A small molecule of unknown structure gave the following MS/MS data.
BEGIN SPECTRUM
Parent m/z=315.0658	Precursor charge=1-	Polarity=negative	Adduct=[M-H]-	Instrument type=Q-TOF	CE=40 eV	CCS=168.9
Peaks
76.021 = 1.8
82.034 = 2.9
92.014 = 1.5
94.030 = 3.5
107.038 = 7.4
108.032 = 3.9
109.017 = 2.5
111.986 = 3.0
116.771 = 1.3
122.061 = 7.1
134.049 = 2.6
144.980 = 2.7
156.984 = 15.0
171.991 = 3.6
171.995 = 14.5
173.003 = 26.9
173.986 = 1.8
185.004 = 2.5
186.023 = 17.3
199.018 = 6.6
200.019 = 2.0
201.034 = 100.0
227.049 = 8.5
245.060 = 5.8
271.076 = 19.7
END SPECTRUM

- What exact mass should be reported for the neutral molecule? 316.0729
- Parent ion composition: C12H15N2O6S-
- Key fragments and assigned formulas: 271.076 C11H15N2O4S-, 201.034 C7H9N2O3S-, 186.023 C7H8NO3S-, 173.003 C5H5N2O3S-, 156.984 C5H3NO3S-
- What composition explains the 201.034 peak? C7H9N2O3S-
- Which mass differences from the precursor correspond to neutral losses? CO2 (carbon dioxide) to 271.076
- Based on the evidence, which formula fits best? C12H16N2O6S
- Unsaturation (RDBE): 6
- Groups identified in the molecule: carboxylic acid; sulfonamide; pyridine; morpholine
- Molecular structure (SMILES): CCOc1ccc(S(=O)(=O)N2CCOC(C(=O)O)C2)cn1
